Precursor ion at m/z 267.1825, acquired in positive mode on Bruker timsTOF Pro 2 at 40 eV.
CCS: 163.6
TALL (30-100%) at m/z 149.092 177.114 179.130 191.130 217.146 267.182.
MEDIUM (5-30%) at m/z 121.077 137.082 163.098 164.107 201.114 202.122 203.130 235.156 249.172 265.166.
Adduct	[M+H]+
Formula	C13H22N4O2
Neutral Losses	H2O (water) to 249.172; CH4O (methanol) to 235.156
Rdbe	5
Smiles	COCC(O)CN(C)c1cc(N2CCCC2)ncn1
